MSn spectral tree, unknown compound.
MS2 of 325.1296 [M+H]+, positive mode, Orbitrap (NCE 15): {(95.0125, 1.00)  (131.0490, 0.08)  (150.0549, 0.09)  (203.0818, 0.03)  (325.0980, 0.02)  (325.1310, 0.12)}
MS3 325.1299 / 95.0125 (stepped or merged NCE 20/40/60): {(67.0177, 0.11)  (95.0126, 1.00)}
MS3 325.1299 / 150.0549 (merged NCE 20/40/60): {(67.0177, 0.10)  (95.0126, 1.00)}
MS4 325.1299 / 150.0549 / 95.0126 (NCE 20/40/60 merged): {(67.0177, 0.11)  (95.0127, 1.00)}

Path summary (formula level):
C17H17N4O3+, minus C12H14N4O gives C5H3O2+
C17H17N4O3+, minus C9H9N3O gives C8H8NO2+, minus C3H5N gives C5H3O2+
1. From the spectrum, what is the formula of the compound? C17H16N4O3
2. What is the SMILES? c1ccccc1OCc1cn(C2CN(C(=O)c3ccoc3)C2)nn1
